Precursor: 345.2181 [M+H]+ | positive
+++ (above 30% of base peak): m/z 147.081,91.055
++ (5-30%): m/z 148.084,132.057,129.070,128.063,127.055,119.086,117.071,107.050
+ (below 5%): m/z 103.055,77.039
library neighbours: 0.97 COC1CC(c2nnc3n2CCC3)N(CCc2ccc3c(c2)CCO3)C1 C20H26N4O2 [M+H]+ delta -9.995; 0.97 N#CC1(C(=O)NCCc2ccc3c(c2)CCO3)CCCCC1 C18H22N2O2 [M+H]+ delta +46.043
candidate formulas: C20H28N2O3 (+2.4 ppm), C20H28F4 (-5.5 ppm), C13H25FN8O2 (+6.9 ppm), C25H28O (-9.3 ppm), C18H27F3N2O (+9.5 ppm); 26 CHNOPSFCl formulas within 10 ppm
formula: C20H28N2O3
fragments: 147.081 C10H11O+, 128.063 C10H8+, 119.086 C9H11+, 107.050 C7H7O+, 91.055 C7H7+
smiles: COC1CC(C(=O)N2CCCC2)N(CCc2ccc3c(c2)CCO3)C1
instrument: Bruker timsTOF Pro 2
collision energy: 60 eV
ccs: 181.3
